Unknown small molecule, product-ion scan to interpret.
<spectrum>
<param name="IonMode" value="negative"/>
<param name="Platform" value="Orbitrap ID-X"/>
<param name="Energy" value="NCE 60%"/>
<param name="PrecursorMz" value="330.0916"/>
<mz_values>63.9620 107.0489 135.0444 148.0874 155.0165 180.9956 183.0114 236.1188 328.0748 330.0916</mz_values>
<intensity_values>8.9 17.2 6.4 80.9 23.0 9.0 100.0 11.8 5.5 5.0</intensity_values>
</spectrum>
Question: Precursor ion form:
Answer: [M-H]-
Question: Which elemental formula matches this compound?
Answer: C16H17N3O3S
Question: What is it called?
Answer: N-[2-(cyclopropylmethyl)pyrimidin-5-yl]-1,3-dihydro-2-benzofuran-5-sulfonamide
Question: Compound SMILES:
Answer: O=S(=O)(Nc1cnc(CC2CC2)nc1)c1ccc2c(c1)COC2
